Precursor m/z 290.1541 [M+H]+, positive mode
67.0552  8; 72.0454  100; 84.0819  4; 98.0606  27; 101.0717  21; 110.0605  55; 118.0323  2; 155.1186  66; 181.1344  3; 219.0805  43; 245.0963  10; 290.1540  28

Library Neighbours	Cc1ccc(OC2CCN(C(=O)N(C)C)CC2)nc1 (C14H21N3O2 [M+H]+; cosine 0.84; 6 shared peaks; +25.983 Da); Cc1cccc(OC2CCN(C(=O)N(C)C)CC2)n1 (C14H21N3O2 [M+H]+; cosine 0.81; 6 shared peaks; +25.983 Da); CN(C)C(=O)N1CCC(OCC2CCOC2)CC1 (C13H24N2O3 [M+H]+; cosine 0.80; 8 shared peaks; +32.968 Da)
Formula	C12H23N3O3S
Smiles	CN(C)C(=O)N1CCC(S(=O)(=O)N2CCCC2)CC1
Instrument	Bruker timsTOF Pro 2
Collision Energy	stepped 20/40/60 eV
